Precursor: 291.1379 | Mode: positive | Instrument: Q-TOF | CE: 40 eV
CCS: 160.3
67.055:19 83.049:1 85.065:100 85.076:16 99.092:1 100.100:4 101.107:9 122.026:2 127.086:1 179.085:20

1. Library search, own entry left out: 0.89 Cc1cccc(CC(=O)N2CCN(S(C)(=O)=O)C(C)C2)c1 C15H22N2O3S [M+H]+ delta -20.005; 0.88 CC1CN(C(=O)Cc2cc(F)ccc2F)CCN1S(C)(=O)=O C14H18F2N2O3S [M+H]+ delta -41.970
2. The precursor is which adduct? [M+H]+
3. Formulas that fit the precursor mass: C12H22N2O4S (+2.1 ppm), C15H19ClN4 (+2.8 ppm), C15H18F4O (+4.3 ppm); 28 CHNOPSFCl formulas within 10 ppm
4. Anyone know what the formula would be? C12H22N2O4S
5. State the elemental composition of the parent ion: C12H23N2O4S+
6. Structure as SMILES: C1CN(C(=O)C2CCCCO2)CC(C)N1S(C)(=O)=O
